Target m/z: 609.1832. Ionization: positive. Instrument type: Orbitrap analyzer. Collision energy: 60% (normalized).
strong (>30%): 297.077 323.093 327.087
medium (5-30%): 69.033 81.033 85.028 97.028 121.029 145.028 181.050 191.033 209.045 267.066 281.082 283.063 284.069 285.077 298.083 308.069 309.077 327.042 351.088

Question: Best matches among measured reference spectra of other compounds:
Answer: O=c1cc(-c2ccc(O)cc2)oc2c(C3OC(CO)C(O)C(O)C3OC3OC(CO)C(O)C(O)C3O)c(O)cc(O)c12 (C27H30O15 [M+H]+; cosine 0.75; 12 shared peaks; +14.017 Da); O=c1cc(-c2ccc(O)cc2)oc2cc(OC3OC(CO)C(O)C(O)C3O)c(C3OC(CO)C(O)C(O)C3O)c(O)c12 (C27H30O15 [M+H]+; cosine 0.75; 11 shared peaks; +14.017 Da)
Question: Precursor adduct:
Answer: [M+H]+
Question: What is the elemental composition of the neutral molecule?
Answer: C28H32O15
Question: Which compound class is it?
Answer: Flavonoids / Flavonoid glycosides
Question: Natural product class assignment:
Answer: Shikimates and Phenylpropanoids; Flavonoids; Flavones
Question: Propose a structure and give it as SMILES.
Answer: COc1cc2oc(-c3ccc(O)cc3)cc(=O)c2c(O)c1C1OC(CO)C(O)C(O)C1OC1OC(CO)C(O)C(O)C1O
Question: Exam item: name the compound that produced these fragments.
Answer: Spinosin
Question: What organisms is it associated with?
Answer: Ziziphus jujuba, Ziziphus spina-christi
